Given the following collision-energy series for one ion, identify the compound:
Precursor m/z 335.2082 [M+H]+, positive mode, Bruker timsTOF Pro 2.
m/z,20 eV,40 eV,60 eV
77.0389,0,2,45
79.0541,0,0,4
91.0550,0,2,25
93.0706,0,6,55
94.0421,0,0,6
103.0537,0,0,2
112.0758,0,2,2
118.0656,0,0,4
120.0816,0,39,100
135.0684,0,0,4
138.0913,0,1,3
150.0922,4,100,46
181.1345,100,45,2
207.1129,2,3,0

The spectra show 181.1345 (C10H17N2O+) as the strongest signal at low energy, with 120.0816 (C8H10N+) taking its place at high energy.
FORMULA	C17H26N4O3
SMILES	O=C1CC(NC(=O)N(C)Cc2ncc(C)c(OC)c2C)CN1CC
